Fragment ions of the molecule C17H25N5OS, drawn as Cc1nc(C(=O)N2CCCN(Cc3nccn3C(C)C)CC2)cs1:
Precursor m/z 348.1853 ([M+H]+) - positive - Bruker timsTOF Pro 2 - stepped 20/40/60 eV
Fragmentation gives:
Tall (>30%): [348.1858 [C17H26N5OS+] 195.0594 [C9H11N2OS+] 123.0923 [C7H11N2+]]
Medium (5-30%): [126.0014 [C5H4NOS+] 81.0454 [C4H5N2+] 238.1017 [C11H16N3OS+] 183.0594 [C8H11N2OS+]]
CCS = 182.0
